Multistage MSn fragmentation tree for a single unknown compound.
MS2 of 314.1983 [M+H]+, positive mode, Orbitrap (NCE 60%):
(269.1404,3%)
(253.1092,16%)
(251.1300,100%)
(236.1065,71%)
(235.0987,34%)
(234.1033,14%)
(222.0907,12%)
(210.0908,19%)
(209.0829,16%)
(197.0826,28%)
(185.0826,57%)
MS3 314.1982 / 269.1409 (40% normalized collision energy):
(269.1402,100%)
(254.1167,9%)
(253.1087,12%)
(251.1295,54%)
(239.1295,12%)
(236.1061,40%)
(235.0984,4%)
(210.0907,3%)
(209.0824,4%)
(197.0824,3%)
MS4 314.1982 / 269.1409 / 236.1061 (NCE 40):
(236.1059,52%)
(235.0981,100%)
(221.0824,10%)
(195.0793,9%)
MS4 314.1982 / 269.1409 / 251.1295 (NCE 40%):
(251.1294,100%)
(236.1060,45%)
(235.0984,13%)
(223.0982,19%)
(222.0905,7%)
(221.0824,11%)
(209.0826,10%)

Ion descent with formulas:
C17H24N5O+, minus C2H7N gives C15H17N4O+, minus CH5O gives C14H12N4+
C17H24N5O+, minus C2H7N gives C15H17N4O+, minus H2O gives C15H15N4+
{"formula": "C17H23N5O", "class": "Imidazoquinolines", "smiles": "CCNCc1nc2c(N)nc3ccccc3c2n1CC(C)(C)O", "name": "Gardiquimod"}
